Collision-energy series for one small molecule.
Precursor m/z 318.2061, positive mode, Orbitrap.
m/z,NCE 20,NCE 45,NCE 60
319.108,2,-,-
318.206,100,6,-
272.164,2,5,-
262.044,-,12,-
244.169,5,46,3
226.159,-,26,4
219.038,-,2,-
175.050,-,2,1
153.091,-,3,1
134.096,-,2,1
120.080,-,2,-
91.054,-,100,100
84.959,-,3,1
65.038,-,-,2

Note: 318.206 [C19H28NO3+] is the top peak at low CE, replaced by 91.054 [C7H7+] once the energy is high.
- State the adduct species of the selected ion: [M+H]+
- Annotated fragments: 244.169 C16H22NO+, 226.159 C16H20N+, 91.054 C7H7+
- Formula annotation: C19H27NO3
- Please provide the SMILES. C1C(O)CCC2(C(=O)OCC)CN(Cc3ccccc3)CCC12
